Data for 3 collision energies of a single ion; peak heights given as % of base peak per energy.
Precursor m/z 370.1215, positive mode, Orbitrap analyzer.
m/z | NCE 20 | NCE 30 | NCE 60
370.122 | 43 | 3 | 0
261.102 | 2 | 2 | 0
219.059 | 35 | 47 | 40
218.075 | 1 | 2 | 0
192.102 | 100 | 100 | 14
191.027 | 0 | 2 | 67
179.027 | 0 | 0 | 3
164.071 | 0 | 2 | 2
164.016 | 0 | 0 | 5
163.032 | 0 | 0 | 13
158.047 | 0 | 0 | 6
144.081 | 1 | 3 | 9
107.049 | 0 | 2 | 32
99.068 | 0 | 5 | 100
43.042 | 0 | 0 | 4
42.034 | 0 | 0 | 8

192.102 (C11H14NO2+) dominates at low energy and 99.068 (C5H9NO+) at high energy.
1. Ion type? [M+H]+
2. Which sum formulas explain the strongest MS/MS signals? 219.059 C11H11N2OS+, 192.102 C11H14NO2+, 191.027 C9H7N2OS+, 163.032 C8H7N2S+, 107.049 C7H7O+, 99.068 C5H9NO+
3. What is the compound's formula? C19H19N3O3S
4. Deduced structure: O=C(COc1ccccc1)NCCCn1nc(-c2cccs2)ccc1=O
